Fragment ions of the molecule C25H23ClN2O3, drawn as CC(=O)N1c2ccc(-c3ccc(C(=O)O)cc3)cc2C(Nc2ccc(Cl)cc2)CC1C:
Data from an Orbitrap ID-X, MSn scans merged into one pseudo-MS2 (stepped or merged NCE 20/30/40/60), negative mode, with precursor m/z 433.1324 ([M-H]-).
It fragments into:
> 30 %: 433.131 [C25H22ClN2O3-], 389.141 [C24H22ClN2O-], 126.011 [C6H5ClN-]
5–30 %: 347.131 [C22H20ClN2-], 220.113 [C16H14N-]
